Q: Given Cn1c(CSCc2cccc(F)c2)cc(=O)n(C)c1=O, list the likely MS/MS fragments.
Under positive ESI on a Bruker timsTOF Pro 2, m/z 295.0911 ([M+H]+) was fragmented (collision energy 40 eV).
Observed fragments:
141.066=100 <C6H9N2O2+>,154.074=86 <C7H10N2O2+>,109.045=43 <C7H6F+>,97.053=26,125.071=20 <C6H9N2O+>,185.038=11 <C7H9N2O2S+>
Ion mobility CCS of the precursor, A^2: 157.7
